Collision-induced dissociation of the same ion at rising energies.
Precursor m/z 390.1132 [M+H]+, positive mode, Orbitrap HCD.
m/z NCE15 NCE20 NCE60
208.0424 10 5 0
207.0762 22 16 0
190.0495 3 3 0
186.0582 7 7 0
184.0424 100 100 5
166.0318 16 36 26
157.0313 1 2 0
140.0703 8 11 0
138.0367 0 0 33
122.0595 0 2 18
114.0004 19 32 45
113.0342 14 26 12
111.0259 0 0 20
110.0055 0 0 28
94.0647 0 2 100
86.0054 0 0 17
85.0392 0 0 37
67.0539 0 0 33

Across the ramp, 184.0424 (C8H10NO2S+) is the base peak at the low end and 94.0647 (C6H8N+) at the high end.
{"fragments": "207.0762 C10H11N2O3+, 184.0424 C8H10NO2S+, 166.0318 C8H8NOS+, 140.0703 C7H10NO2+, 138.0367 C7H8NS+, 122.0595 C7H8NO+, 114.0004 C4H4NOS+, 113.0342 C4H5N2O2+", "formula": "C18H19N3O5S", "smiles": "CC=CC1=C(C(=O)O)N2C(=O)C(NC(=O)C(N)c3ccc(O)cc3)C2SC1", "name": "Cefprozil"}
